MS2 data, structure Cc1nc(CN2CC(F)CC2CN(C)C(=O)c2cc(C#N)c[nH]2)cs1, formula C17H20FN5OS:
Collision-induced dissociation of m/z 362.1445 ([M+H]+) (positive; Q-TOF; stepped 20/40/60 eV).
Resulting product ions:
362.145;82 [C17H21FN5OS+]
344.135;2 [C17H19FN5S+]
244.128;14 [C11H19FN3S+]
230.038;5
215.083;2
213.086;34 [C10H14FN2S+]
193.080;5 [C10H13N2S+]
112.022;100 [C5H6NS+]
102.071;3 [C5H9FN+]
100.022;2 [C4H6NS+]
96.081;3 [C6H10N+]
80.050;2 [C5H6N+]
70.995;28
CCS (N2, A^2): 185.8
